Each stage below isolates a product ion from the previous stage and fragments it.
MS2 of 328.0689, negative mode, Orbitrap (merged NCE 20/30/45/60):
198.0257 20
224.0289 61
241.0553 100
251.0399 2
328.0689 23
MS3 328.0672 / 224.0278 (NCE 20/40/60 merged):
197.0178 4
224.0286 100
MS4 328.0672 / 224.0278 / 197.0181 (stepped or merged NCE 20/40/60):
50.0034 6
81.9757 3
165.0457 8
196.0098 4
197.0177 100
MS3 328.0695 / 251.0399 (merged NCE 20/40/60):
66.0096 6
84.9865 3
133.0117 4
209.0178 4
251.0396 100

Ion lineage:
C15H14N5S2-, minus C3H8N2S gives C12H6N3S-, minus CHN gives C11H5N2S-
Ion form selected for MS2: [M-H]-
Provide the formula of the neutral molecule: C15H15N5S2
Structural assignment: CCNC(=S)NNc1ncnc2scc(-c3ccccc3)c12
